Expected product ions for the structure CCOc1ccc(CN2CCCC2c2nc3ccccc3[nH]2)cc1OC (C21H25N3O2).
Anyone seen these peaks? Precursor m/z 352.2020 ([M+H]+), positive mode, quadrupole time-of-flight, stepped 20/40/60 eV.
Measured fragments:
Dominant:
137.0602 [C8H9O2+]	165.0916 [C10H13O2+]
Intermediate:
94.0415	122.0366	234.1497 [C14H20NO2+]
Minor:
352.2023 [C21H26N3O2+]
